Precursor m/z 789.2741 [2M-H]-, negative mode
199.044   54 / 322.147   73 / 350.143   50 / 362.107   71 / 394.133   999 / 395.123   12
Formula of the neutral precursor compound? C19H25NO6S. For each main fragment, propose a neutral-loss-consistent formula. 394.133 C19H24NO6S-; 362.107 C18H20NO5S-; 350.143 C18H24NO4S-; 199.044 C9H11O3S-. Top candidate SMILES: COCCS(=O)(=O)c1ccc(C(=O)N2C(C(=O)O)CC3CCCCC32)cc1. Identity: 1-[4-(2-methoxyethanesulfonyl)benzoyl]-octahydro-1H-indole-2-carboxylic acid. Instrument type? Bruker timsTOF Pro 2. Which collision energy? 40 eV. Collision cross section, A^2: 264.0.
